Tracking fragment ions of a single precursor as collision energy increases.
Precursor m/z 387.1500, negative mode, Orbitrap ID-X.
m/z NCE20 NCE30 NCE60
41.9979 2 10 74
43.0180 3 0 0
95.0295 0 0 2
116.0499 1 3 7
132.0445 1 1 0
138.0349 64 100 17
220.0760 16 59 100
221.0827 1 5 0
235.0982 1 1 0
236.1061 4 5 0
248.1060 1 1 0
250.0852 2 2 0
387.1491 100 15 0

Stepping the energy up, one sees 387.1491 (C24H20FN2O2-) lose its lead to 220.0760 (C15H10NO-).
{"adduct": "[M-H]-", "fragments": "220.0760 C15H10NO-; 41.9979 CNO-", "formula": "C24H21FN2O2", "smiles": "c12ccccc1[nH]cc2C(CNC(=O)c1ccc(F)cc1)c1ccc(OC)cc1"}
